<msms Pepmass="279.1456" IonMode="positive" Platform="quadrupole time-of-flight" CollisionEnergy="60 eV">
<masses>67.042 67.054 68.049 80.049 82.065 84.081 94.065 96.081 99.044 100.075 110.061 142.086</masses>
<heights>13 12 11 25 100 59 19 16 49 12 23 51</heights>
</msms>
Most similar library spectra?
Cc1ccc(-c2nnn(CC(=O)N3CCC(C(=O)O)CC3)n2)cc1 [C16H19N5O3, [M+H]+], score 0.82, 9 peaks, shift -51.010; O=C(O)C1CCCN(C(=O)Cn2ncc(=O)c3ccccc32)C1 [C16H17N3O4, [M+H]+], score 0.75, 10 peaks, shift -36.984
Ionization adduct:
[M+H]+
What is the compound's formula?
C13H18N4O3
Assign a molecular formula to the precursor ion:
C13H19N4O3+
Formula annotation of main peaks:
142.086 C7H12NO2+; 110.061 C6H8NO+; 99.044 C5H7O2+; 96.081 C6H10N+; 94.065 C6H8N+; 84.081 C5H10N+; 82.065 C5H8N+; 80.049 C5H6N+
Translate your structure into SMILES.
O=C(O)C1CCCN(C(=O)Cn2cc(C3CC3)nn2)C1
